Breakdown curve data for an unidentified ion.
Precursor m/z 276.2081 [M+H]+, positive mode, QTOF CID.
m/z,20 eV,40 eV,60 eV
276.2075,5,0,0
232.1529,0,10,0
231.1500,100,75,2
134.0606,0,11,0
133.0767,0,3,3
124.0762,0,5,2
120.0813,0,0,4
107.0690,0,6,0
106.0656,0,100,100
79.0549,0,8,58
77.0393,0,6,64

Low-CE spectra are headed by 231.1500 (C14H19N2O+); high-CE spectra are headed by 106.0656 (C7H8N+).
1. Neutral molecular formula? C16H25N3O
2. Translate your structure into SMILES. Cc1ccc(C(=O)N2CCCCC2CN(C)C)nc1C
